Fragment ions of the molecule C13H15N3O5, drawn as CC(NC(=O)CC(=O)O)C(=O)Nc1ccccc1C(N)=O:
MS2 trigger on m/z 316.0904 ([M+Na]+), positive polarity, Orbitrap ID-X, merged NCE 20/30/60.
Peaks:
Peak m/z   intensity  Ion
--------------------------------
272.1008   100        C12H15N3NaO3+
316.0902   8          C13H15N3NaO5+
254.0894   6          C12H13N3NaO2+
70.0650    5          C4H8N+
165.0544   4
